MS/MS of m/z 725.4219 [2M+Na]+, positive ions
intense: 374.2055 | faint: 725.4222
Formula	C18H29N3O4
Precursor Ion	C36H58N6NaO8+
Instrument	Bruker timsTOF Pro 2
Collision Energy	20 eV
Ccs	258.1
